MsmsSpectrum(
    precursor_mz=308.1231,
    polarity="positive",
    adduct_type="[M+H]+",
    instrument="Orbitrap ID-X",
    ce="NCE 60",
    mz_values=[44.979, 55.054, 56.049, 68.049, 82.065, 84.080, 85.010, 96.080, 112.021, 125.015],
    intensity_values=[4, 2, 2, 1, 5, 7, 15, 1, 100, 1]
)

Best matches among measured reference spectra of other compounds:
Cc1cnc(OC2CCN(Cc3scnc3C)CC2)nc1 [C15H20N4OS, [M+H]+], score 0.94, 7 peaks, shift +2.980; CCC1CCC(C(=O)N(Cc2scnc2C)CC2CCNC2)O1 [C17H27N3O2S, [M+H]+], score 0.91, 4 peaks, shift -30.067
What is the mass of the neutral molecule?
307.1155
Assigned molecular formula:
C15H18FN3OS
Top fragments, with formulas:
112.021 C5H6NS+, 84.080 C5H10N+, 82.065 C5H8N+
Q: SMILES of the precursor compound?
C1CN(Cc2scnc2C)CC1COc1ccc(F)cn1
